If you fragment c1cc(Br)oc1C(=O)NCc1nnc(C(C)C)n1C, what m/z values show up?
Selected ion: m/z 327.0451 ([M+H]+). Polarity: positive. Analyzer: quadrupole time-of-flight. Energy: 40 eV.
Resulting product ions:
tall [over 30%] at m/z 138.1032 [C7H12N3+], 172.9239 [C5H2BrO2+].
medium [5 to 30%] at m/z 84.0816, 94.0664, 95.0736, 126.1031 [C6H12N3+], 327.0456 [C12H16BrN4O2+].
